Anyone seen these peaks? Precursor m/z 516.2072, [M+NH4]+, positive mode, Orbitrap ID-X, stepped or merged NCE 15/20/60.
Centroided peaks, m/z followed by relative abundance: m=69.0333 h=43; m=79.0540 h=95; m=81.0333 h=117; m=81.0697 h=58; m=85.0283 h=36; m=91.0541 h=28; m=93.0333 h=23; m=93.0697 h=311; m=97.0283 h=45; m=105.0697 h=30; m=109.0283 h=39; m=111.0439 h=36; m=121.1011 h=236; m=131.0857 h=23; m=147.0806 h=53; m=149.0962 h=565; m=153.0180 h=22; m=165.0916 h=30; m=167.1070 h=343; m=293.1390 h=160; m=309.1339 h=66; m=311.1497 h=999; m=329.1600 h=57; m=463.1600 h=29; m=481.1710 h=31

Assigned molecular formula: C23H30O12. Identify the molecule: cypellocarpin A. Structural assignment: Oc1cc(C(=O)O)cc(OC2OC(COC(=O)C3=CCC(C(C)(C)O)CC3)C(O)C(O)C2O)c1O.
